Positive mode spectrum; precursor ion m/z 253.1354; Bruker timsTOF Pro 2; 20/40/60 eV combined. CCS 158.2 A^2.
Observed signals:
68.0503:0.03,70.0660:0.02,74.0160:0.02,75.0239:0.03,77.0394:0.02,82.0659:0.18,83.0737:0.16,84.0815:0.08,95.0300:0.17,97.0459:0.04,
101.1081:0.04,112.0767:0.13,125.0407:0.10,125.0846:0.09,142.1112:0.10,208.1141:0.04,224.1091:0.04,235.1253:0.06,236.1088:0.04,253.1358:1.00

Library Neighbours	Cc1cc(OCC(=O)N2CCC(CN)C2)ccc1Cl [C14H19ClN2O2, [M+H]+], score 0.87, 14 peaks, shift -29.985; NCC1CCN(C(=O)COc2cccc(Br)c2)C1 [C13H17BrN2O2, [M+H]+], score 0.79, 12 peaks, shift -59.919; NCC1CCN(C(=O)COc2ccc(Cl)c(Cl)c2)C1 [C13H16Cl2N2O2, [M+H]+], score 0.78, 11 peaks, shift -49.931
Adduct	[M+H]+
Candidate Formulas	C13H17FN2O2 (+2.8 ppm), C11H22FO3P (-3.7 ppm), C8H18ClFN6 (+6.2 ppm); 12 CHNOPSFCl formulas within 10 ppm
Formula	C13H17FN2O2
Fragments	142.1112 C7H14N2O+, 112.0767 C6H10NO+, 95.0300 C6H4F+, 83.0737 C5H9N+, 82.0659 C5H8N+
Smiles	NCC1CCN(C(=O)COc2ccc(F)cc2)C1
Name	1-[3-(aminomethyl)pyrrolidin-1-yl]-2-(4-fluorophenoxy)ethan-1-one
